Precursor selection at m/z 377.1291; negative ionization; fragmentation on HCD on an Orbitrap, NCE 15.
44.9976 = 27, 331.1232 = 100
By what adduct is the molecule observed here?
[M+HCOO]-
Formula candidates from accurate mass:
C14H14F2N8 (-0.2 ppm), C16H20N4O2S (+0.6 ppm), C13H21FN4O3S (-2.8 ppm); 32 CHNOPSFCl formulas within 5 ppm
Based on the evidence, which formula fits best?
C16H20N4O2S
MS2 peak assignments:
331.1232 C16H19N4O2S-
Losses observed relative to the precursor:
CH2O2 (formic acid from the adduct) to 331.1232
Anyone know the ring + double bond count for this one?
9
Q: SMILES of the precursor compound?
Cc1nnc(N2CC(NC(=O)c3ccc(OC(C)C)cc3)C2)s1
